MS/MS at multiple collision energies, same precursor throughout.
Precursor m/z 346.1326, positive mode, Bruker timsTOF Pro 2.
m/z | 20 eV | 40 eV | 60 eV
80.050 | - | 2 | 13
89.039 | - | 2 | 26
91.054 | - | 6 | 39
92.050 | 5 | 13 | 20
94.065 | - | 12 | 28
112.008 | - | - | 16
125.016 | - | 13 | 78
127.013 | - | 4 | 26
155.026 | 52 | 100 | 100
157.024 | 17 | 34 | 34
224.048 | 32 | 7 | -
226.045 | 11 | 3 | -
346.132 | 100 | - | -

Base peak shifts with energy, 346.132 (C18H21ClN3O2+) first, then 155.026 (C8H8ClO+) at the top of the ramp.
Adduct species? [M+H]+
Identify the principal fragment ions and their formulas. 224.048 C11H11ClNO2+; 155.026 C8H8ClO+; 125.016 C7H6Cl+; 112.008 C6H5Cl+; 94.065 C6H8N+; 92.050 C6H6N+; 91.054 C7H7+; 89.039 C7H5+
Give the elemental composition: C18H20ClN3O2
Write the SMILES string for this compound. COc1ccc(Cl)c(CNC2CC(=O)N(C)C2c2cccnc2)c1
